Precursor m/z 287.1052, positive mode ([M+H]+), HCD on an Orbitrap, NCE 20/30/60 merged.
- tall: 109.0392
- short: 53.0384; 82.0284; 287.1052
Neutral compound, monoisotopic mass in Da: 286.0978. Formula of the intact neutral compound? C13H11FN6O. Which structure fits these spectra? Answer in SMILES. Cn1cc(C(=O)Nc2n[nH]c(-c3ccccc3F)n2)cn1.
